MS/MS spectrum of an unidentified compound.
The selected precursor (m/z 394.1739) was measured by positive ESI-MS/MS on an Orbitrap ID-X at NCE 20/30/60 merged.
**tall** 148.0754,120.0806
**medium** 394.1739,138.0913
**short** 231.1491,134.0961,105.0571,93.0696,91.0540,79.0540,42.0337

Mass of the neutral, [M+H]+ basis: 394.1739 - 1.0073 = 393.1666 Da
formula_candidates=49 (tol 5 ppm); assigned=C20H22F3N3O2; error=+0.5 ppm; rdbe=10
Peak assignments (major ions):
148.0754 C9H10NO+, loss of C11H13F3N2O
120.0806 C8H10N+, loss of C12H13F3N2O2
79.0540 C6H7+, loss of C14H16F3N3O2
42.0337 C2H4N+, loss of C18H19F3N2O2
Structure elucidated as CN(C)c1cccc(C(=O)N2CCC(COc3cccc(C(F)(F)F)n3)C2)c1; its formula is C20H22F3N3O2.
Configuration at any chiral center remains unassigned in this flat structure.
